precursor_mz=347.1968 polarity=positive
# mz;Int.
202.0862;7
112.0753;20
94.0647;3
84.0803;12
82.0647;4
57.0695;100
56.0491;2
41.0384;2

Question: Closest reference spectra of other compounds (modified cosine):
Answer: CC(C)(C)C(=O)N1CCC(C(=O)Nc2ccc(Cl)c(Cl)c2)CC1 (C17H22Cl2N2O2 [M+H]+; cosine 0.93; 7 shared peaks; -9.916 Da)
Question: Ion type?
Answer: [M+H]+
Question: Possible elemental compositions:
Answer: C10H28FN6O4P (+0.4 ppm), C19H26N2O4 (+0.8 ppm), C14H29F3N2O2S (-1.9 ppm); 21 CHNOPSFCl formulas within 5 ppm
Question: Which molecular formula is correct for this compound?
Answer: C19H26N2O4
Question: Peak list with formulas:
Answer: 202.0862 C12H12NO2+; 112.0753 C6H10NO+; 84.0803 C5H10N+; 82.0647 C5H8N+; 57.0695 C4H9+
Question: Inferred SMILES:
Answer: CC(C)(C)C(=O)N1CCC(C(=O)Nc2ccc3c(c2)OCCO3)CC1
Question: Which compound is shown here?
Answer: N-(2,3-dihydro-1,4-benzodioxin-6-yl)-1-(2,2-dimethylpropanoyl)piperidine-4-carboxamide
Question: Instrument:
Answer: Orbitrap ID-X
Question: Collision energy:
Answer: NCE 60%
